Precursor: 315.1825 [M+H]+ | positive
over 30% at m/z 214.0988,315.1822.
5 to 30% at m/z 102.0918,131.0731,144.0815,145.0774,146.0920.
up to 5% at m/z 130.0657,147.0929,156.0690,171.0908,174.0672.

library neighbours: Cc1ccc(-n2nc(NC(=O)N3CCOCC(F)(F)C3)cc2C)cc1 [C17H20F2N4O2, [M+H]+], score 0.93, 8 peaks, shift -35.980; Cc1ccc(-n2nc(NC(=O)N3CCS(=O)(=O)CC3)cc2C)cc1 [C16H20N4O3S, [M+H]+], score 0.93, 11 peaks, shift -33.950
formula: C17H22N4O2
smiles: CC1COCCN1C(=O)Nc1cc(C)n(-c2ccc(C)cc2)n1
instrument: Bruker timsTOF Pro 2
collision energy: 20/40/60 eV combined
ccs: 182.6
